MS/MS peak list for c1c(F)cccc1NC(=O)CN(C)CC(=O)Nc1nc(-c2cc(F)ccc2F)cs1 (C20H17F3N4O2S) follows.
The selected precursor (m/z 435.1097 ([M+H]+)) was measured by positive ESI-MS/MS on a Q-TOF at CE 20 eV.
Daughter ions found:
# ABUNDANT [over 30%]
195.093 [C10H12FN2O+],296.067 [C13H12F2N3OS+],435.110 [C20H18F3N4O2S+]
# LESS ABUNDANT [5 to 30%]
213.030,225.030,324.063
# LOW ABUNDANCE [up to 5%]
183.094,253.025
